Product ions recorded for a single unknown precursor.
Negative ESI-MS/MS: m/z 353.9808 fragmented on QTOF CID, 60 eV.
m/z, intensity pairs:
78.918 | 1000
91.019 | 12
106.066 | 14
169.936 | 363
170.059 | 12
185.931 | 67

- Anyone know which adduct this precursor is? [M-H]-
- From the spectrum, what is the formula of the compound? C14H14BrNO3S
- Report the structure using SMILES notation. COc1cc(S(=O)(=O)Nc2ccccc2C)ccc1Br
